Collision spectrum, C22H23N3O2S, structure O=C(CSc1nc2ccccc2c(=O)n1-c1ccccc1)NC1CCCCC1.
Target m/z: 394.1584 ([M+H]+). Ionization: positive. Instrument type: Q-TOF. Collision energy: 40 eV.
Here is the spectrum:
# major (> 30 %)
132.0450	267.0592 [C15H11N2OS+]	295.0539 [C16H11N2O2S+]
# moderate (5–30 %)
148.0220	297.0523
# minor (≤ 5 %)
162.0016 [C8H4NOS+]	192.0123	269.0576
Collision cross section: 200.6
